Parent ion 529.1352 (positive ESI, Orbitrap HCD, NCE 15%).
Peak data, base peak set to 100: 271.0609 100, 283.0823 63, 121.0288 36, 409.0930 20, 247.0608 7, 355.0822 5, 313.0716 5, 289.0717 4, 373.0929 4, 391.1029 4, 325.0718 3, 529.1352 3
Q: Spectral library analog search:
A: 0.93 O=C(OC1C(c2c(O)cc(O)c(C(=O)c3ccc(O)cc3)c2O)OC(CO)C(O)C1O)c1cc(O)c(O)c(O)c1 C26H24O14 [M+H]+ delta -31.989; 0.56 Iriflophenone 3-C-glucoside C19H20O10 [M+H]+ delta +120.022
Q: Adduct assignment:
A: [M+H]+
Q: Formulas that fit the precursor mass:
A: C21H27F3O10S (+0.4 ppm), C19H29F5O7S2 (+0.8 ppm), C26H24O12 (+2.2 ppm), C31H26ClO4P (+4.2 ppm), C21H24F4O11 (+4.6 ppm); 306 CHNOPSFCl formulas within 5 ppm
Q: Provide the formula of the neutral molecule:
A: C26H24O12
Q: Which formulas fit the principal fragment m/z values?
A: 409.0930 C22H17O8+, 283.0823 C13H15O7+, 271.0609 C15H11O5+, 247.0608 C13H11O5+, 121.0288 C7H5O2+
Q: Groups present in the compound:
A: ester, ketone, phenol, alcohol, benzene ring
Q: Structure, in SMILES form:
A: O=C(OC1C(c2c(O)cc(O)c(C(=O)c3ccc(O)cc3)c2O)OC(CO)C(O)C1O)c1ccc(O)cc1
